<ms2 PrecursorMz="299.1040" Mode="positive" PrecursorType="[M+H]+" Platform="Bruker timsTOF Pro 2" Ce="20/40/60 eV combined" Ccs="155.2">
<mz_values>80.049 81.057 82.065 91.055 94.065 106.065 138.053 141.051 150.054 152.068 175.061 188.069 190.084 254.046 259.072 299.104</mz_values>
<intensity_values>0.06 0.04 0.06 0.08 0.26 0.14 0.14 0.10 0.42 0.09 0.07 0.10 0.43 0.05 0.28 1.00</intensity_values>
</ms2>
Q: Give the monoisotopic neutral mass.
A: 298.0963
Q: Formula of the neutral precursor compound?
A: C11H17F3N2O2S
Q: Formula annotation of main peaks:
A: 259.072 C8H14F3N2O2S+; 190.084 C9H11F3N+; 150.054 C6H7F3N+; 106.065 C7H8N+; 94.065 C6H8N+
Q: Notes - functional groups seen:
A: tertiary amine, sulfonamide, pyrrolidine, trifluoromethyl, alkyne
Q: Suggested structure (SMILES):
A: C#CCCN1CC(C(F)(F)F)C(S(=O)(=O)N(C)C)C1
